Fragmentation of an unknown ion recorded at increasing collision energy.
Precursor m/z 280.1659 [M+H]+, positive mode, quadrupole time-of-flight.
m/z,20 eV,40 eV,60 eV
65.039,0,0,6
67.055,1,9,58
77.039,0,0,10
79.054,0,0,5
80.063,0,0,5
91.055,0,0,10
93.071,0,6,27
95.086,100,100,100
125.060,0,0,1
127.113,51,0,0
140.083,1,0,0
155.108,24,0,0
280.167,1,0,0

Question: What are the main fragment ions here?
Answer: 155.108 C9H15O2+, 127.113 C8H15O+, 95.086 C7H11+, 93.071 C7H9+, 91.055 C7H7+, 77.039 C6H5+, 67.055 C5H7+
Question: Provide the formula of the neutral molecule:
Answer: C14H21N3O3
Question: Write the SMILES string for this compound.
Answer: COCCC1(C(=O)Nc2nccn(C)c2=O)CCCC1
